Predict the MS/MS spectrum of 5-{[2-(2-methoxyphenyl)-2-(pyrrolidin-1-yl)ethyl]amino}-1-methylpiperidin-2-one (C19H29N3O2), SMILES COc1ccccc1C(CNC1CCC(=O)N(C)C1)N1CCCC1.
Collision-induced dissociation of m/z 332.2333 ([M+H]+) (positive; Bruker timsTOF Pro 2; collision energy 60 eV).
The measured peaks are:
70.0654 14 C4H8N+
72.0807 37 C4H10N+
77.0380 34 C6H5+
79.0541 43 C6H7+
84.0808 67 C5H10N+
91.0542 38 C7H7+
103.0541 45 C8H7+
105.0700 100 C8H9+
112.0764 47 C6H10NO+
117.0588 15 C8H7N+
118.0634 16
120.0567 22
121.0650 23 C8H9O+
135.0805 77 C9H11O+
164.1081 15 C10H14NO+
